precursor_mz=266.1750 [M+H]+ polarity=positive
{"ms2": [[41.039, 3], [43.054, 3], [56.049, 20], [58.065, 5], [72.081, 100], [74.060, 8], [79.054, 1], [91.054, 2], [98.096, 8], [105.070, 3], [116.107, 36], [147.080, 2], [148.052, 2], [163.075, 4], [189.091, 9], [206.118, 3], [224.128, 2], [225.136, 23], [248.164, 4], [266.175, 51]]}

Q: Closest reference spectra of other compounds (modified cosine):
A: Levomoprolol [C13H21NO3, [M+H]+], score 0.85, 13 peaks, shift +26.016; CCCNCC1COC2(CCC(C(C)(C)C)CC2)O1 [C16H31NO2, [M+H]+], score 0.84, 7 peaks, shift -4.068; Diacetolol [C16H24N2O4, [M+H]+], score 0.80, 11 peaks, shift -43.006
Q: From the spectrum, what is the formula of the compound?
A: C15H23NO3
Q: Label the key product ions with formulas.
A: 225.136 C12H19NO3+; 189.091 C12H13O2+; 116.107 C6H14NO+; 72.081 C4H10N+; 56.049 C3H6N+
Q: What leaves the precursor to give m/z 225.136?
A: C3H5
Q: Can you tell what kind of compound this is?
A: Benzenoids > Phenol ethers
Q: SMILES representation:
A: C=CCOc1ccccc1OCC(O)CNC(C)C
Q: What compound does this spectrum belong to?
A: oxprenolol
Q: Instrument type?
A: Orbitrap ID-X, MSn scans merged into one pseudo-MS2
Q: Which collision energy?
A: NCE 20/30/40/60 merged
